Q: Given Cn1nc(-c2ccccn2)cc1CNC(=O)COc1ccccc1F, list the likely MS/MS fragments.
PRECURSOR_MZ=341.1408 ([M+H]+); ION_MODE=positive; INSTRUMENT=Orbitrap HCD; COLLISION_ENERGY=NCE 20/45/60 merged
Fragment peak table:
moz:117.057, I:22
moz:129.057, I:42
moz:130.065, I:223, annotation:C9H8N+
moz:160.087, I:89, annotation:C9H10N3+
moz:172.087, I:523, annotation:C10H10N3+
moz:173.095, I:125, annotation:C10H11N3+
moz:187.098, I:444, annotation:C10H11N4+
moz:200.082, I:34, annotation:C11H10N3O+
moz:230.116, I:31
moz:341.141, I:999, annotation:C18H18FN4O2+
